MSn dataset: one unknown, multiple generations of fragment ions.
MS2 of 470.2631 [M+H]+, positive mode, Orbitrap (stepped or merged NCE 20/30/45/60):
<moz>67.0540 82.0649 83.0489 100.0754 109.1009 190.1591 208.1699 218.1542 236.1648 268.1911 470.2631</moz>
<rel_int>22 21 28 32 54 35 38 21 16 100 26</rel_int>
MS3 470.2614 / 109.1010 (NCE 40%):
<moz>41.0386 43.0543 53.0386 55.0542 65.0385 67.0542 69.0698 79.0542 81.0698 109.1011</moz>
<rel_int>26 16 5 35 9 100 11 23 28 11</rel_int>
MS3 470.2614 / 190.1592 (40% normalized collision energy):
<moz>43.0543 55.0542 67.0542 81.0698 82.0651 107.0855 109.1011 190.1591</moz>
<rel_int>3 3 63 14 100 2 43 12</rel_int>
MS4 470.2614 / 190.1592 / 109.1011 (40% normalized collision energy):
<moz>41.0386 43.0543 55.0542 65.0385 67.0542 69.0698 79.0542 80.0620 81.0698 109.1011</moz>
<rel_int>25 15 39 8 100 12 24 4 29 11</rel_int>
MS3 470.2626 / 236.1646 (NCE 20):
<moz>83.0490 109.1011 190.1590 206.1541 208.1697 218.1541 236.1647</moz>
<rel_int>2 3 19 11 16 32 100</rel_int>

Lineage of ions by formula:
C24H35F3N3O3+, minus C16H22F3N3O3 gives C8H13+
C24H35F3N3O3+, minus C11H15F3N2O3 gives C13H20N+, minus C5H7N gives C8H13+
C24H35F3N3O3+, minus C10H13F3N2O gives C14H22NO2+
{"formula": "C24H34F3N3O3", "smiles": "C(C)(C)C1(C(=O)N2CCc3ncc(C(F)(F)F)cc3C2)CCC(NC2CCOCC2OC)C1"}
